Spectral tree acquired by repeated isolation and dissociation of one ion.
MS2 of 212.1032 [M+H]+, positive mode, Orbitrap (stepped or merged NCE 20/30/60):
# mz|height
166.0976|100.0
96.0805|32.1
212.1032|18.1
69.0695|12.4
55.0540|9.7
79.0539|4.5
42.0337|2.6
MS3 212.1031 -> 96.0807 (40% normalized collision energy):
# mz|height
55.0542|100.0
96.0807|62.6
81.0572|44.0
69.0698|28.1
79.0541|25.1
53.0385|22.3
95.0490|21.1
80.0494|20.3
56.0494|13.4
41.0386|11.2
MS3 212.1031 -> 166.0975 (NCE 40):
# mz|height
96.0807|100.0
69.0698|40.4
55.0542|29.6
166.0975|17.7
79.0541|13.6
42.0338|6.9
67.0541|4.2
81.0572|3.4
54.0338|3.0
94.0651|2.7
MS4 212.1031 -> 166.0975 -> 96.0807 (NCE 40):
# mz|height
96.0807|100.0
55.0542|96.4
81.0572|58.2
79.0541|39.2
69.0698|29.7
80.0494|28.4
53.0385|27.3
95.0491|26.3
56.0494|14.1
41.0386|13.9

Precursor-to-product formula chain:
C9H14N3O3+ -(CH2O2)-> C8H12N3O+
Suggest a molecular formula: C9H13N3O3. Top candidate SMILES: C1CCc2nn(CC(=O)O)c(=O)n2CC1.
